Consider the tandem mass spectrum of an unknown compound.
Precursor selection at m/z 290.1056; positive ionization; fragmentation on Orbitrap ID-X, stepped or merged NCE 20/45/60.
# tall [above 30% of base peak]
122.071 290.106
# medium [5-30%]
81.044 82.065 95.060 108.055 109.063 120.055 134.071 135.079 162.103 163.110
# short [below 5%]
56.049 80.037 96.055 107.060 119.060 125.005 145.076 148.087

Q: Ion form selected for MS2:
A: [M+H]+
Q: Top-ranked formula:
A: C15H16ClN3O
Q: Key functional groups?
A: aniline nitrogen; benzene ring; piperidine; aryl chloride
Q: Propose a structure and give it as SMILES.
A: O(c1ccccc1Cl)C1CCN(c2cnccn2)CC1
